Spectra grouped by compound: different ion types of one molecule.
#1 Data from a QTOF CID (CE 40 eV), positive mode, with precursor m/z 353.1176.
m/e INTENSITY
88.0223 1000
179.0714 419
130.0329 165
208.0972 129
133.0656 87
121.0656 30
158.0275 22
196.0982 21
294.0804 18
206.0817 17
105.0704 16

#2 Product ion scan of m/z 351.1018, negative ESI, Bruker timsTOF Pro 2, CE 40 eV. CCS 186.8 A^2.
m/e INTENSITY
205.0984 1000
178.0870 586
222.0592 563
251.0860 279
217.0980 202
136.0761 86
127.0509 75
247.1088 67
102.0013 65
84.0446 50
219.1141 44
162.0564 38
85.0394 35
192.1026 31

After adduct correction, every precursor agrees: 352.1103 from 353.1176 as [M+H]+, 352.1091 from 351.1018 as [M-H]-.
Which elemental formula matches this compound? C16H20N2O5S
Fragment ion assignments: from the [M+H]+ precursor, 208.0972 C11H14NO3+, 179.0714 C10H11O3+, 133.0656 C9H9O+, 130.0329 C5H8NOS+, 88.0223 C3H6NS+
SMILES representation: CC(=O)N1CSCC1C(=O)NCCc1ccc(OCC(=O)O)cc1
